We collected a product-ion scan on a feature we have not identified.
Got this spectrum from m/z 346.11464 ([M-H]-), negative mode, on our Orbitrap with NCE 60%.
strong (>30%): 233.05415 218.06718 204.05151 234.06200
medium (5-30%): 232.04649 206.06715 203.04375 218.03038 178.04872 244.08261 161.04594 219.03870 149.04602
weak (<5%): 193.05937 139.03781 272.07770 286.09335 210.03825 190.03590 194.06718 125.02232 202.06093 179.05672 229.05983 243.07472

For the [M-H]- case the neutral comes to 346.11464 + 1.0073 = 347.1219 Da.
5 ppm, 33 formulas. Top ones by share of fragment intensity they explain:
C15H20ClF2N3O2 +2.0 ppm, 90%
C13H19F2N5O2S -2.4 ppm, 97%
C15H17N5O5 -3.0 ppm, 100%
Tie-break: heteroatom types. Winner C15H17N5O5 (-3.0 ppm, RDBE 10); runner-up C13H19F2N5O2S needs more element kinds.
Fragment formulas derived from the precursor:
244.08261 C11H10N5O2-, loss of C4H6O3
234.06200 C9H8N5O3-, loss of C6H8O2
233.05415 C9H7N5O3-, loss of C6H9O2
232.04649 C9H6N5O3-, loss of C6H10O2
218.06718 C9H8N5O2-, loss of C6H8O3
206.06715 C8H8N5O2-, loss of C7H8O3
204.05151 C8H6N5O2-, loss of C7H10O3
Bond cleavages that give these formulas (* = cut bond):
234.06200 *Nc1nc2c(c(=O)n(C)c(=O)n2C)n1CC(*)=O
233.05415 *Nc1nc2c(c(=O)n(C)c(=O)n2C)n1CC(*)=O
232.04649 *Nc1nc2c(c(=O)n(C)c(=O)n2C)n1CC(*)=O
218.06718 *CNc1nc2c(c(=O)n(C)c(=O)n2C)n1C*
The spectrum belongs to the C15H17N5O5 compound COC(=O)Cn1c(NCc2ccco2)nc2c1c(=O)n(C)c(=O)n2C.
